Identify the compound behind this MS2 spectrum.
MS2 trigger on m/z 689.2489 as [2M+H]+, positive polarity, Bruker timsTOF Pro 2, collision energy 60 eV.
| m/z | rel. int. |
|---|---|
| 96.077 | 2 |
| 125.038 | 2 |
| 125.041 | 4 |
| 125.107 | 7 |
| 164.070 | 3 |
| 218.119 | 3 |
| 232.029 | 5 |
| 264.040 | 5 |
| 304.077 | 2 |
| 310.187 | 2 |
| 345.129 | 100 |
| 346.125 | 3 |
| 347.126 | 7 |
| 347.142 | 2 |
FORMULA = C15H21FN2O4S
RDBE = 6
SMILES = COc1cc(S(=O)(=O)N2CCOC3CCN(C)CC32)ccc1F
